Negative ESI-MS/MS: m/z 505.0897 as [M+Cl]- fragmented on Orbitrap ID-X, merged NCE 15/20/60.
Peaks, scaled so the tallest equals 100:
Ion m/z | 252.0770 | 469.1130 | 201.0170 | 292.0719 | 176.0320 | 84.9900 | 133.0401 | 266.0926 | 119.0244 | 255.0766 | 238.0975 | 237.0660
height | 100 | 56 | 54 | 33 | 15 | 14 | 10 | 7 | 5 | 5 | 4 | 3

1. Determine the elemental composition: C23H17F3N4O4
2. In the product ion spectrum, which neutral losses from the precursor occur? ClH (hydrogen chloride) to 469.1130
3. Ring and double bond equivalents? 16
4. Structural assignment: O=C(Cn1c(=O)n(Cc2ccccc2)c(=O)c2ncccc21)Nc1ccc(OC(F)(F)F)cc1
